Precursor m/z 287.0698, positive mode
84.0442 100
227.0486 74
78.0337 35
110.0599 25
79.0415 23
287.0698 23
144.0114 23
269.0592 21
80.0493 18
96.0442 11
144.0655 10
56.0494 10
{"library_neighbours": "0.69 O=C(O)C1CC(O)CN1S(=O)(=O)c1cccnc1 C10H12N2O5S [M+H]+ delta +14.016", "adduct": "[M+H]+", "formula": "C11H14N2O5S", "fragments": "227.0486 C9H11N2O3S+; 110.0599 C6H8NO+; 84.0442 C4H6NO+; 79.0415 C5H5N+; 78.0337 C5H4N+", "groups": "carboxylic acid; sulfonamide; pyridine; morpholine", "smiles": "O=C(O)CC1CN(S(=O)(=O)c2cccnc2)CCO1", "instrument": "Orbitrap ID-X, MSn scans merged into one pseudo-MS2", "collision_energy": "merged NCE 20/30/40/60"}
